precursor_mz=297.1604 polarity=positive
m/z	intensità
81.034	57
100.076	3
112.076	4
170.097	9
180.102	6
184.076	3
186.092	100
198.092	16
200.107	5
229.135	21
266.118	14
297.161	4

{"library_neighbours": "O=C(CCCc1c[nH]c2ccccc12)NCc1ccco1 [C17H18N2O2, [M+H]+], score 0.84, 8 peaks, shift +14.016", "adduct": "[M+H]+", "neutral_mass": "296.1525", "formula": "C18H20N2O2", "fragments": "266.118 C17H16NO2+; 229.135 C14H17N2O+; 198.092 C13H12NO+; 186.092 C12H12NO+; 81.034 C5H5O+", "smiles": "CN(Cc1ccco1)C(=O)CCCc1c[nH]c2ccccc12", "instrument": "Bruker timsTOF Pro 2", "collision_energy": "20 eV", "ccs": "167.4"}
